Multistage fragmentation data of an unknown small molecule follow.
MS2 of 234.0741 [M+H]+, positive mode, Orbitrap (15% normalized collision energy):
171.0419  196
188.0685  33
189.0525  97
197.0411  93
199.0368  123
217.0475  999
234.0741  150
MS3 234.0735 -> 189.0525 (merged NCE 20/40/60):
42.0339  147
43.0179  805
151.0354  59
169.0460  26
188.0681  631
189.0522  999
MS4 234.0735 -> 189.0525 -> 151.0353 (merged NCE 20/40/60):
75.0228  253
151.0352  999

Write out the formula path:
C10H11F3NO2+ -(CH3NO)-> C9H8F3O+ -(FH3O)-> C9H5F2+
Q: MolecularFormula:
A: C10H10F3NO2
Q: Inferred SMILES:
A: CC(N)(C(=O)O)c1cccc(C(F)(F)F)c1
